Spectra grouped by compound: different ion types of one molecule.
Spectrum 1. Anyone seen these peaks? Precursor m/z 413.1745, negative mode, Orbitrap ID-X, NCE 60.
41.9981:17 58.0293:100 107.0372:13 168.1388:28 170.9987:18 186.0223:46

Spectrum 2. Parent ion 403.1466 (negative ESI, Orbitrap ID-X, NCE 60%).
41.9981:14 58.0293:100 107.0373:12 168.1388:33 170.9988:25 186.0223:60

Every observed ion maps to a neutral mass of 368.1763 from 413.1745 as [M+HCOO]-, 368.1772 from 403.1466 as [M+Cl]-.
Formula: C18H28N2O4S
Fragments: from the [M+HCOO]- precursor, 186.0223 C7H8NO3S-; 170.9987 C6H5NO3S-; 168.1388 C10H18NO-; 58.0293 C2H4NO-; 41.9981 CNO-
Smiles: COc1ccc(S(=O)(=O)NCCC(=O)NC2CCCCCCC2)cc1
